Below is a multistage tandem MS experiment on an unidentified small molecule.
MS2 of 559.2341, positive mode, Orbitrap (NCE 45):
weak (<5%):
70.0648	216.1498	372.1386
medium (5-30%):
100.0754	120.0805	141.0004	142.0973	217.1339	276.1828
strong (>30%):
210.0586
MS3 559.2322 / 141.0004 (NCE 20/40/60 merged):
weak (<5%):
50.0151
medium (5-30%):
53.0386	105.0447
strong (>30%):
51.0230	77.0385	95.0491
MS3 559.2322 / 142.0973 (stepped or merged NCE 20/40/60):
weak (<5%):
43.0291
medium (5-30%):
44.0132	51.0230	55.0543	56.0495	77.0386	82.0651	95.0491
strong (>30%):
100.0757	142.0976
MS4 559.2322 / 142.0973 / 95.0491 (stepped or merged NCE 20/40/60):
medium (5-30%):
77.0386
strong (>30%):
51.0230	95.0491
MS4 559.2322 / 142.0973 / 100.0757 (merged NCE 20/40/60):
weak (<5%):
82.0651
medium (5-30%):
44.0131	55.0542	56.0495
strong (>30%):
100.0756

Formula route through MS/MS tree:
C26H35N6O6S+, minus C20H30N6O4 gives C6H5O2S+
C26H35N6O6S+, minus C20H23N3O5S gives C6H12N3O+, minus H5N3 gives C6H7O+
C26H35N6O6S+, minus C20H23N3O5S gives C6H12N3O+, minus CH2N2 gives C5H10NO+
- Precursor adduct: [M+H]+
- Which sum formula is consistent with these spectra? C26H34N6O6S
- Compound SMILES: NC(N)=NCCCCC(=O)Nc1ccc(CC(NC(=O)C2CCCN2S(=O)(=O)c2ccccc2)C(=O)O)cc1
